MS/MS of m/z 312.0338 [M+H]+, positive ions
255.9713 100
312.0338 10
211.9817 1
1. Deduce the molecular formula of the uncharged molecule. C12H14BrN3O2
2. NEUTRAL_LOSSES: C4H8 (butene) to 255.9713
3. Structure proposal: CC(C)(C)OC(=O)Nc1ccc2ncc(Br)n2c1
4. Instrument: Orbitrap ID-X
5. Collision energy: 15% (normalized)
